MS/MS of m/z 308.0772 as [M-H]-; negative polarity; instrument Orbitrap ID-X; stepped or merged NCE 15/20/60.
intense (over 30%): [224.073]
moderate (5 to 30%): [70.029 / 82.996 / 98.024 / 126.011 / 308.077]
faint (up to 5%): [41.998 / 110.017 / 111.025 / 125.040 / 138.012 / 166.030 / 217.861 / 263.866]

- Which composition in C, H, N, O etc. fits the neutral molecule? C15H16FNO3S
- Annotate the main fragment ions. 224.073 C11H11FNO3-, 82.996 C4H3S-, 70.029 C3H4NO-
- To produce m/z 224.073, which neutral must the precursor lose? C4H4S
- Structure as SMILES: COc1ccc(C(=O)NCC(C)(O)c2cccs2)cc1F
